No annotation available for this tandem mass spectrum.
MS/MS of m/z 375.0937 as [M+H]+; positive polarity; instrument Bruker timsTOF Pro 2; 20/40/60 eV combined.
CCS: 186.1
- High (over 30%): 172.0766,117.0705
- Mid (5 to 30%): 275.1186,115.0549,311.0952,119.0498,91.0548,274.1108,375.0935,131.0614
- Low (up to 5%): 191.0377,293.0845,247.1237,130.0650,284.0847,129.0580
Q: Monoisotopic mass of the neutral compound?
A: 374.0856
Q: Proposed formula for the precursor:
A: C19H20ClN2O2S+
Q: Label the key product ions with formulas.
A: 311.0952 C18H16ClN2O+, 275.1186 C18H15N2O+, 172.0766 C11H10NO+
Q: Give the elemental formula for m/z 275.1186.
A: C18H15N2O+
Q: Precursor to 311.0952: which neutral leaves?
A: CH4OS
Q: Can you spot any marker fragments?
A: 91.0548 = benzyl/tropylium
Q: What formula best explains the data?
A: C19H19ClN2O2S
Q: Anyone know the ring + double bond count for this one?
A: 11
Q: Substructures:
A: aniline nitrogen; benzene ring; aryl chloride
Q: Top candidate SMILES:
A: Cc1ccc(-c2cnc(CNc3cc(CS(C)=O)ccc3Cl)o2)cc1
